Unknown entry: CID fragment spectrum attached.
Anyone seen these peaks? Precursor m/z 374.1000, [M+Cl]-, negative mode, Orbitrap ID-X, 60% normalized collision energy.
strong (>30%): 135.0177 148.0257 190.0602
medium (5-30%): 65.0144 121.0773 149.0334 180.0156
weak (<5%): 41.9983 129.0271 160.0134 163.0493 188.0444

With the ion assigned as [M+Cl]-, the free molecule has mass 374.1000 - 34.9694 = 339.1306.
Accurate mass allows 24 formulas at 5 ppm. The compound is C15H16F3N5O (-0.3 ppm, 9 rings plus double bonds).
Explained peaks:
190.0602 C7H7F3N3-, loss of C8H9ClN2O
149.0334 C5H4F3N2-, loss of C10H12ClN3O
135.0177 C4H2F3N2-, loss of C11H14ClN3O
121.0773 C7H9N2-, loss of C8H7ClF3N3O
65.0144 C3HN2-, loss of C12H15ClF3N3O
Fragment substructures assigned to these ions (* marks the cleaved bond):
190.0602 *N1CCn2nc(C(F)(F)F)cc2C1
135.0177 *c1cc(C(F)(F)F)nn1*
121.0773 *Nc1cc(C)nc(C)c1
Best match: Cc1cc(NC(=O)N2CCn3nc(C(F)(F)F)cc3C2)cc(C)n1 [C15H16F3N5O]
